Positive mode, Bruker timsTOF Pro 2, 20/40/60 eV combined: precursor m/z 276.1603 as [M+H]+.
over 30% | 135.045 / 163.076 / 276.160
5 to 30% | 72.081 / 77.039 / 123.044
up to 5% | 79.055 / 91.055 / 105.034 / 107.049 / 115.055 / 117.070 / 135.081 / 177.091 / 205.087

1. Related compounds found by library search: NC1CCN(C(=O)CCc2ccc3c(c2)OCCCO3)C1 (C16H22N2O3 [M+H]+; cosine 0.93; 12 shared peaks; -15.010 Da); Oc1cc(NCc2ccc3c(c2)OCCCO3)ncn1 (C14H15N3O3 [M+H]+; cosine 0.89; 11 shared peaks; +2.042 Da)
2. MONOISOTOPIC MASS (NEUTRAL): 275.1521
3. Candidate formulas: C16H21NO3 (+3.2 ppm), C14H18FN5 (-5.8 ppm), C10H22N5O2P (+6.9 ppm); 11 CHNOPSFCl formulas within 10 ppm
4. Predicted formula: C16H21NO3
5. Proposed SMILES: O=C(CCc1ccc2c(c1)OCCCO2)N1CCCC1
